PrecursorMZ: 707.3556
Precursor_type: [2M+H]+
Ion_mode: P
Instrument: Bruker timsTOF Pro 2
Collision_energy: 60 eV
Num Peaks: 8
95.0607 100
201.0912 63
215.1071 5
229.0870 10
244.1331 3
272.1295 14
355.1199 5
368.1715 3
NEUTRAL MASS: 353.1739
FORMULA: C20H23N3O3
SMILES: CN(Cc1cnn(C)c1)C(=O)COc1ccc2oc3c(c2c1)CCCC3
